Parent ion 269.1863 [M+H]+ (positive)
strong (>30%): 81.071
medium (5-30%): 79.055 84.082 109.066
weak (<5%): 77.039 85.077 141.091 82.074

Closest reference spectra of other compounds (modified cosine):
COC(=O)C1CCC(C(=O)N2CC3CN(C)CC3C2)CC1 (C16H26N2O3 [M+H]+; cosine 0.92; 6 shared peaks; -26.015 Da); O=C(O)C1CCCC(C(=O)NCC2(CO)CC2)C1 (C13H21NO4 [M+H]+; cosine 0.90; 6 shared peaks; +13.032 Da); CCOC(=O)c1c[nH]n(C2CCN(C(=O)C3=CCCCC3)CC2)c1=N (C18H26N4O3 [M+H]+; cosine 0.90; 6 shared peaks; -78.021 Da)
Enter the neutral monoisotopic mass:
268.1787
Suggest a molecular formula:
C14H24N2O3
MS2 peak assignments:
109.066 C7H9O+, 84.082 C5H10N+, 81.071 C6H9+, 79.055 C6H7+, 77.039 C6H5+
Connectivity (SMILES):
COC(=O)C1CCC(C(=O)N2CC(N(C)C)C2)CC1
Instrument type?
Bruker timsTOF Pro 2
Which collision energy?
40 eV
Collision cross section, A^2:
169.4
